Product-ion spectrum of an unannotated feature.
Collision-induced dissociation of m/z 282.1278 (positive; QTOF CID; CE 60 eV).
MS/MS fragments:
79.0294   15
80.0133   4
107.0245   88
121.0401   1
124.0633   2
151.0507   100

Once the [M+H]+ adduct is accounted for, M = 282.1278 - 1.0073 = 281.1205 Da.
Taking C13H19N3O2S from the 20 candidates at 10 ppm (+2.6 ppm error, RDBE 6).
Key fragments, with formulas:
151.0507 C7H7N2O2+, loss of C6H13NS
107.0245 C5H3N2O+, loss of C8H17NOS
80.0133 C4H2NO+, loss of C9H18N2OS
79.0294 C4H3N2+, loss of C9H17NO2S
Explained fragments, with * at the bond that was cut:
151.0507 *C(=O)c1cn2c(n1)COCC2
It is 1-{5H,6H,8H-imidazo[2,1-c][1,4]oxazine-2-carbonyl}-2-[(methylsulfanyl)methyl]pyrrolidine, C13H19N3O2S; SMILES string C1CC(CSC)N(C(=O)c2cn3c(n2)COCC3)C1.
